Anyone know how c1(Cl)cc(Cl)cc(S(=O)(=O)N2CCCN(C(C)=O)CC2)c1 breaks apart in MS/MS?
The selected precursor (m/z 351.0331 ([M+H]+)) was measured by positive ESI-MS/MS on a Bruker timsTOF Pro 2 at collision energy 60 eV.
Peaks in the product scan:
```text
> 99.0922/100
> 144.9609/38
> 70.0653/17
> 85.0762/13
> 68.0501/11
> 208.9233/9
> 172.9667/6
> 82.0661/6
> 69.0574/3
> 98.0850/3
```
Ion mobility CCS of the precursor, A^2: 176.7
